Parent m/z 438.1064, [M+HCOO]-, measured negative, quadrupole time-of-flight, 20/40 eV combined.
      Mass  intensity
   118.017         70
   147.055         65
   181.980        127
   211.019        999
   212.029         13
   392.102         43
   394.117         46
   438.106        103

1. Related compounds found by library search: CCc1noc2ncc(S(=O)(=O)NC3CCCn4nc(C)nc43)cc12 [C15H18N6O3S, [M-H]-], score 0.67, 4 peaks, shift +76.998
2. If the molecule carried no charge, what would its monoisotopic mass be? 393.1107
3. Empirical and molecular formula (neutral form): C16H19N5O5S
4. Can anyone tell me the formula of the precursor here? C17H20N5O7S-
5. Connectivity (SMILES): CCc1noc(C2CC(O)CN2S(=O)(=O)c2cnc3onc(CC)c3c2)n1
